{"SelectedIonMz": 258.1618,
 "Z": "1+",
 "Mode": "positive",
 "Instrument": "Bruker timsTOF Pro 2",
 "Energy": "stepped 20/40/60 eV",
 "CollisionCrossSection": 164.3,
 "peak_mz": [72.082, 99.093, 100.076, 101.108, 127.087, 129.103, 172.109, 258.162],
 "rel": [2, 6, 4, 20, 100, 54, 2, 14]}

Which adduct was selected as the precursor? [M+H]+
Precursor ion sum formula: C12H21FN3O2+
m/z 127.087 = C6H11N2O+
Fragment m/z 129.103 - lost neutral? C6H8FNO
Formula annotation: C12H20FN3O2
Structural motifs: lactam, urea, piperazine
Write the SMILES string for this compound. CCN1CCN(C(=O)NC2CC(C)(F)C2)CC1=O
